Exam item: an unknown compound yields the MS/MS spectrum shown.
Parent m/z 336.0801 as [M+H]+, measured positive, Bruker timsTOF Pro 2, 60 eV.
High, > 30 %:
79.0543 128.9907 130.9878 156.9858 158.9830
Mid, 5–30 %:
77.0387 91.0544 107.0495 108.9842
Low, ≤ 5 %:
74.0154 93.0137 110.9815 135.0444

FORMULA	C17H15ClFNO3
SMILES	CCOC(=O)C(NC(=O)c1cc(Cl)ccc1F)c1ccccc1
